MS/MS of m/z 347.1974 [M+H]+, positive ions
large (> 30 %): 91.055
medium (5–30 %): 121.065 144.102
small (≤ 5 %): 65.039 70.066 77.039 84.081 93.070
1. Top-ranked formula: C19H26N2O4
2. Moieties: alcohol; methoxy; tertiary amine; benzene ring; pyrrolidine
3. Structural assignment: COc1ccccc1COCC(O)CN1CCCC1c1cc(C)no1
4. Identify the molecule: 1-[(2-methoxyphenyl)methoxy]-3-[2-(3-methyl-1,2-oxazol-5-yl)pyrrolidin-1-yl]propan-2-ol
5. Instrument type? Bruker timsTOF Pro 2
6. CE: 60 eV
7. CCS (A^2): 176.0
